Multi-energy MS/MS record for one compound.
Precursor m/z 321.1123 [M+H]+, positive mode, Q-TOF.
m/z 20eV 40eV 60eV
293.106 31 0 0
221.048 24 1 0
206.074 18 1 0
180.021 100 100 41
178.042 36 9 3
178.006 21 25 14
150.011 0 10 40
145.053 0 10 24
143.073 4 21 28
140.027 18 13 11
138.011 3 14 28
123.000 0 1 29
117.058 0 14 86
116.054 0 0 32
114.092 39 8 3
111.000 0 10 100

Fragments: 114.092 C6H12NO+, 111.000 C6H4Cl+
Formula: C15H17ClN4O2
Smiles: c1ccc(Cl)cc1-n1cc(C(=O)N2CCOCCC2C)nn1
